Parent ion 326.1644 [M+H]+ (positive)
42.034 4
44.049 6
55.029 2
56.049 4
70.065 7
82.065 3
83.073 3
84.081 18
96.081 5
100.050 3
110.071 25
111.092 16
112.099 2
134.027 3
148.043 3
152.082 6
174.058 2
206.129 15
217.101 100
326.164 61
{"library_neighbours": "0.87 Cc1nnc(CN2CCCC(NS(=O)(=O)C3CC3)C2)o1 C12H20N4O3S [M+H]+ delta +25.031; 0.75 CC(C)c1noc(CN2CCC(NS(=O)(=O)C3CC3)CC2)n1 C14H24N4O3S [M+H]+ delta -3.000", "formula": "C14H23N5O2S", "precursor_ion": "C14H24N5O2S+", "diagnostic_ions": "84.081 = tetrahydropyridinium (piperidine type)", "smiles": "O=S(=O)(NC1CCCN(Cc2nnc3n2CCC3)C1)C1CC1", "instrument": "Orbitrap ID-X, MSn scans merged into one pseudo-MS2", "collision_energy": "stepped or merged NCE 20/30/40/60"}
